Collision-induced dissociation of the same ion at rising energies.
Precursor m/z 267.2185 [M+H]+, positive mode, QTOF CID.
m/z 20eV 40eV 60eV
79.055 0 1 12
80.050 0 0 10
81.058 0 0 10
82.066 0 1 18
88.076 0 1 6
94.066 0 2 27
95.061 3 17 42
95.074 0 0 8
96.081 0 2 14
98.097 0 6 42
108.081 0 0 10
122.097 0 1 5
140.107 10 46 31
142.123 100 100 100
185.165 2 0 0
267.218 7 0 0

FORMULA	C14H26N4O
SMILES	CN(Cc1nccn1C)CC1CCN(CCO)CC1
